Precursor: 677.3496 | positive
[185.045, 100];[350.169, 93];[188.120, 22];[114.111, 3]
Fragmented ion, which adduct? [2M+Na]+
Suggest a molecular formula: C16H21N7O
Predicted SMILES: C1(c2cc(NC(=O)Nc3ccn(CCC#N)n3)n(C)n2)CCCC1
Name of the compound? 1-[1-(2-cyanoethyl)-1H-pyrazol-3-yl]-3-(3-cyclopentyl-1-methyl-1H-pyrazol-5-yl)urea
Which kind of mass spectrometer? Bruker timsTOF Pro 2
Energy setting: 60 eV
Collision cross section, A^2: 271.3
